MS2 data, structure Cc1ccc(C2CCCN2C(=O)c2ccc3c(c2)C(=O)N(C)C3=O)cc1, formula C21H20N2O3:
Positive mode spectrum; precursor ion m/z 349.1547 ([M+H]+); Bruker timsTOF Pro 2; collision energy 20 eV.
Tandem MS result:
349.1548:75 257.0926:34 217.0613:6 205.0611:6 188.0350:82 145.1018:100 105.0701:4
